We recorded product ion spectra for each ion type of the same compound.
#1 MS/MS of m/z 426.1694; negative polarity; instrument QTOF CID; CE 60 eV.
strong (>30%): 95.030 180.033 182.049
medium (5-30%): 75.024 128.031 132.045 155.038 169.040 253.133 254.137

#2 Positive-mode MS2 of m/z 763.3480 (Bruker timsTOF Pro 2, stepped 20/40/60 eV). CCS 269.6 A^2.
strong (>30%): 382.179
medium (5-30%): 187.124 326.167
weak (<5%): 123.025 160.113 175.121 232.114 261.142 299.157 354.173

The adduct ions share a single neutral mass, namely 381.1712 from 426.1694 as [M+HCOO]-; 381.1704 from 763.3480 as [2M+H]+.
From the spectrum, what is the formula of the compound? C19H20FN7O. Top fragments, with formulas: from the [2M+H]+ precursor, 382.179 C19H21FN7O+. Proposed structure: O=C(NCC12CCCC1CN(c1ccc3nnnn3n1)C2)c1ccccc1F.
